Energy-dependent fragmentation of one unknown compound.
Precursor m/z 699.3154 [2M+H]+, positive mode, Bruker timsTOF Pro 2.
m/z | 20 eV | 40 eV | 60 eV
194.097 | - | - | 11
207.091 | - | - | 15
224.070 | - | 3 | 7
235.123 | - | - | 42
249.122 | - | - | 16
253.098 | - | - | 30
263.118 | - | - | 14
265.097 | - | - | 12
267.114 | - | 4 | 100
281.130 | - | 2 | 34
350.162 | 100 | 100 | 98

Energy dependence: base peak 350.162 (C19H20N5O2+) at low CE -> 267.114 (C16H15N2O2+) at high CE.
Annotated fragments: 350.162 C19H20N5O2+, 267.114 C16H15N2O2+, 265.097 C16H13N2O2+, 253.098 C15H13N2O2+, 235.123 C16H15N2+, 207.091 C14H11N2+. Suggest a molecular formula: C19H19N5O2. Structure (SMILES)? CCN1CC(=Cc2cnnn2C)c2nc3ccccc3c(C(=O)O)c2C1.
